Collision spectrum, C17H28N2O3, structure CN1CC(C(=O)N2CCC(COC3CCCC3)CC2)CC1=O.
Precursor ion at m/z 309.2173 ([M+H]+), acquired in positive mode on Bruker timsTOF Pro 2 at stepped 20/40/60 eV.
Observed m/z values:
m/z I
98.0970 211
123.0925 265
170.1183 152
198.1125 370
241.1550 999
266.1752 273
309.2174 486
Ion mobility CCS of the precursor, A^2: 179.2
